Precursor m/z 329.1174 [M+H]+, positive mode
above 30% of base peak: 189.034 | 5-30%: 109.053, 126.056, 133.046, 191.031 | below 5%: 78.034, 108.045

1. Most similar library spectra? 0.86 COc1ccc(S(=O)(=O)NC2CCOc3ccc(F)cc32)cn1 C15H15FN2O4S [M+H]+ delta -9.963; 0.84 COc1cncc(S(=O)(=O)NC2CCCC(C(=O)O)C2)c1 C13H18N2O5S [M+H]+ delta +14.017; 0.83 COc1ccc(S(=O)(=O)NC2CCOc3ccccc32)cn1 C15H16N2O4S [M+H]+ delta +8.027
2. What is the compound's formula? C14H20N2O5S
3. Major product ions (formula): 126.056 C6H8NO2+, 109.053 C6H7NO+
4. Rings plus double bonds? 6
5. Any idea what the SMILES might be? COc1cncc(S(=O)(=O)NC2(CC(=O)O)CCCCC2)c1
6. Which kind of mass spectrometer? Bruker timsTOF Pro 2
7. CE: 40 eV
8. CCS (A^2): 174.0
